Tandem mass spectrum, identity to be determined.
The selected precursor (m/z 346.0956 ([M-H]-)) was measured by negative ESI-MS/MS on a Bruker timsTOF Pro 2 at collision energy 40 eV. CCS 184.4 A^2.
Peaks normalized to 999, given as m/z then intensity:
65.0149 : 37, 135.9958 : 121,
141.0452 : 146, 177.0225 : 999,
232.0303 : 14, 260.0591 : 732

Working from [M-H]-: M = 346.0956 + 1.0073 = 347.1029 Da.
Even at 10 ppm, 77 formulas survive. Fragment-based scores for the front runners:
C13H16F3N5OS +0.3 ppm, 100%
C11H19ClN7O2P +0.7 ppm, 100%
C10H15ClFN9O2 +2.2 ppm, 100%
C17H18ClN3O3 -2.3 ppm, 100%
Fragment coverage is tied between C17H18ClN3O3 and C13H16F3N5OS; the assignment is C17H18ClN3O3 (-2.3 ppm, RDBE 10).
Reading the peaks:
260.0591 C13H11ClN3O-, loss of C4H6O2
177.0225 C9H6ClN2-, loss of C8H11NO3
141.0452 C9H5N2-, loss of C8H12ClNO3
65.0149 C3HN2-, loss of C14H16ClNO3
Putative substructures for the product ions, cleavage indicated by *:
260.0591 *N(C(=O)c1cc(-c2ccccc2Cl)[nH]n1)C1CC1
177.0225 *c1cc(-c2ccccc2Cl)[nH]n1
141.0452 *c1cc(-c2ccccc2*)[nH]n1
65.0149 *c1cc(*)[nH]n1
Annotation: Clc1ccccc1-c1cc(C(=O)N(CC(C)C(=O)O)C2CC2)n[nH]1, C17H18ClN3O3
